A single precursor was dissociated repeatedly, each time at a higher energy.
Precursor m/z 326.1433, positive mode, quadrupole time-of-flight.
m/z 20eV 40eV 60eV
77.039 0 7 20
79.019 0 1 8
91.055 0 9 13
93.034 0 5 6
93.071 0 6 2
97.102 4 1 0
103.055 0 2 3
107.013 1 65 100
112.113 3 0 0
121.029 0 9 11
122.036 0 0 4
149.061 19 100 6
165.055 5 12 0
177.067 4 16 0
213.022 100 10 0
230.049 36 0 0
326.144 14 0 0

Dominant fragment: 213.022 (C9H9O4S+) at low energy, 107.013 (C6H3O2+) at high energy.
Question: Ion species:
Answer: [M+H]+
Question: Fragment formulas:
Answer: 230.049 C9H12NO4S+, 213.022 C9H9O4S+, 149.061 C9H9O2+, 121.029 C7H5O2+, 107.013 C6H3O2+, 91.055 C7H7+, 77.039 C6H5+
Question: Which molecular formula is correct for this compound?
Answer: C16H23NO4S
Question: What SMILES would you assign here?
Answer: c1(S(=O)(=O)NCC2CCCCC2)ccc2c(c1)OCCCO2
